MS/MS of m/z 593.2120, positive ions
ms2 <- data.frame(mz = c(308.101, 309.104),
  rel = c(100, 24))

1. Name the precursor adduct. [2M+Na]+
2. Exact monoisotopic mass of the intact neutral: 285.1113
3. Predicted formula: C15H15N3O3
4. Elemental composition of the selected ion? C30H30N6NaO6+
5. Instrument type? Bruker timsTOF Pro 2
6. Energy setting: 20 eV
7. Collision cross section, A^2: 226.1
